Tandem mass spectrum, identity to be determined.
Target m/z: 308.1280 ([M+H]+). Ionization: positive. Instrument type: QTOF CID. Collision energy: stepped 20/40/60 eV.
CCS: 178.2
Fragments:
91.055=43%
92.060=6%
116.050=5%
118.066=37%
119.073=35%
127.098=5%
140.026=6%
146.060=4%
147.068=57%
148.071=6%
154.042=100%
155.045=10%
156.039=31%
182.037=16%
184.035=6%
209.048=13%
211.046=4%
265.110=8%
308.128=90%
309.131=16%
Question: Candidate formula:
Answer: C14H18ClN5O
Question: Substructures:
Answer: amide; benzene ring; aryl chloride
Question: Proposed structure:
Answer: Cc1ccc(NC(=O)Cn2nnnc2C(C)(C)C)c(Cl)c1
